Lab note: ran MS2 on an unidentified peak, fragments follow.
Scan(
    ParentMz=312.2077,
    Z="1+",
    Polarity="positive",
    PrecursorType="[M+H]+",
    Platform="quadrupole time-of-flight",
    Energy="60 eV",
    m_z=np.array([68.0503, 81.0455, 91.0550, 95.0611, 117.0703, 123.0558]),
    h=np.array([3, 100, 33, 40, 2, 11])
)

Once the [M+H]+ adduct is accounted for, M = 312.2077 - 1.0073 = 311.2004 Da.
The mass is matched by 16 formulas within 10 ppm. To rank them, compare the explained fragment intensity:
C16H26FN3O2 -1.5 ppm, 100%
C19H25N3O +2.1 ppm, 100%
C17H30NO2P -3.2 ppm, 100%
C12H22FN9 +7.1 ppm, 100%
C16H29N3OS -8.7 ppm, 100%
In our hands C19H25N3O and C12H22FN9 covered the product ions equally; we went with C19H25N3O (+2.1 ppm, RDBE 9).
Fragment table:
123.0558 C6H7N2O+, loss of C13H19N
95.0611 C5H7N2+, loss of C14H19NO
91.0550 C7H7+, loss of C12H19N3O; benzyl/tropylium
81.0455 C4H5N2+, loss of C15H21NO
68.0503 C4H6N+, loss of C15H20N2O
Rough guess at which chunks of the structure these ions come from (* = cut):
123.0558 *C(=O)CCc1c[nH]cn1
95.0611 *CCc1c[nH]cn1
91.0550 *Cc1ccccc1
81.0455 *Cc1c[nH]cn1
Pretty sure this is CN(C(=O)CCc1c[nH]cn1)C1CCCC1Cc1ccccc1 - formula checks out as C19H25N3O.
